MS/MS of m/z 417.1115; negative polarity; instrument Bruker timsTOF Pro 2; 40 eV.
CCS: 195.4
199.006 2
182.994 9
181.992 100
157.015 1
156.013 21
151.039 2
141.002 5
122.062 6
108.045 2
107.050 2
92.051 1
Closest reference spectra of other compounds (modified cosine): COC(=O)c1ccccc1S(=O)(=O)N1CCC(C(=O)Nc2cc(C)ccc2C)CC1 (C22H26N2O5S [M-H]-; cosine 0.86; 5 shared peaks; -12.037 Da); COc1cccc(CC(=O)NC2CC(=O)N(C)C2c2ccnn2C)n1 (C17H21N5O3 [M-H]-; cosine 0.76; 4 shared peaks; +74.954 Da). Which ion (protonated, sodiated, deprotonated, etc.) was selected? [M-H]-. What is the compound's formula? C20H22N2O6S. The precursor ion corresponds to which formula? C20H21N2O6S-. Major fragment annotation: 181.992 C7H4NO3S-, 156.013 C6H6NO2S-, 141.002 C6H5O2S-, 122.062 C7H8NO-. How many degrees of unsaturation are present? 11. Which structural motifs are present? ester; amide; phenol; methoxy; sulfonamide; benzene ring; piperidine. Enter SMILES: COC(=O)c1ccccc1S(=O)(=O)N1CCC(C(=O)Nc2cccc(O)c2)CC1.
